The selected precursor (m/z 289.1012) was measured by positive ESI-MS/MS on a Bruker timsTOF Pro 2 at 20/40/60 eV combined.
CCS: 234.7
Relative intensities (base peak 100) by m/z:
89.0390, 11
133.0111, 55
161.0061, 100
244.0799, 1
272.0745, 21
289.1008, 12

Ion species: [M+H]+. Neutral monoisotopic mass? 288.0932. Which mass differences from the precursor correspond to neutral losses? H3N (ammonia) to 272.0745. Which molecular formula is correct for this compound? C15H16N2O2S. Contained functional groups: amide; benzene ring; piperidine; thiophene. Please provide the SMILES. NC(=O)C1CCCN(C(=O)c2ccc3sccc3c2)C1. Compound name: 1-(1-benzothiophene-5-carbonyl)piperidine-3-carboxamide.
